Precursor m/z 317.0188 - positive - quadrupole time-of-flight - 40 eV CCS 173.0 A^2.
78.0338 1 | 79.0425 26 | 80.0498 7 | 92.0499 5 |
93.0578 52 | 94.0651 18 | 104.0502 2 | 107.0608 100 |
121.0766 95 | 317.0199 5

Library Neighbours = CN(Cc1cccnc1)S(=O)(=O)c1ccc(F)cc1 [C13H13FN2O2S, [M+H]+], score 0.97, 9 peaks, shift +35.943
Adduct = [M+H]+
Formula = C12H13ClN2O2S2
Fragments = 121.0766 C7H9N2+, 107.0608 C6H7N2+, 93.0578 C6H7N+
Smiles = Cc1cc(S(=O)(=O)N(C)Cc2cccnc2)sc1Cl
Name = 5-chloro-N,4-dimethyl-N-[(pyridin-3-yl)methyl]thiophene-2-sulfonamide
